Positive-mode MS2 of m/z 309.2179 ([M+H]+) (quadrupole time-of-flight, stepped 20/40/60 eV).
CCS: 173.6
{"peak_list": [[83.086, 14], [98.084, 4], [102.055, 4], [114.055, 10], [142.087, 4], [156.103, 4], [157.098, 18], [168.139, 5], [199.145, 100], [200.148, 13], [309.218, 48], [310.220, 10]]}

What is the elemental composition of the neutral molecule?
C17H28N2O3
Structure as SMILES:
C1(N2CCCN(C(=O)CC3CCCC3)CC2)CC(C)OC1=O
